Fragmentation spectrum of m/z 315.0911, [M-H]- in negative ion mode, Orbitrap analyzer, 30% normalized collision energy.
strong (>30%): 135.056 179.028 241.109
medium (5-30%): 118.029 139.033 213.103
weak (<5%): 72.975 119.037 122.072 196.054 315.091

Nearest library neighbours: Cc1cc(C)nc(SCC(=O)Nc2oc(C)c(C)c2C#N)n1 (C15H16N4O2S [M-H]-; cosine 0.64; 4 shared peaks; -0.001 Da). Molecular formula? C15H16N4O2S. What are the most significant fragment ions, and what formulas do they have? 179.028 C8H7N2OS-, 139.033 C6H7N2S-, 135.056 C7H7N2O-, 118.029 C7H4NO-, 72.975 C2HOS-. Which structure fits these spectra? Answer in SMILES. Cc1cc(C)nc(SCC(=O)NN=Cc2cccc(O)c2)n1.
